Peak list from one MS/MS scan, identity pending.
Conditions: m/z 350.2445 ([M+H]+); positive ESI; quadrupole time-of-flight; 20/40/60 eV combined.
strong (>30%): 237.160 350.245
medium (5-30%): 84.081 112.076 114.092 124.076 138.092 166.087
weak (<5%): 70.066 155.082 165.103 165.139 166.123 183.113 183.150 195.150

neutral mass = 349.2365
precursor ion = C19H32N3O3+
diagnostic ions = 84.081 = tetrahydropyridinium (piperidine type)
formula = C19H31N3O3
groups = amide, tertiary amine, piperidine
smiles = O=C(NCC1CC1)C1CCCN(C(=O)C2CN(C3CCOCC3)C2)C1
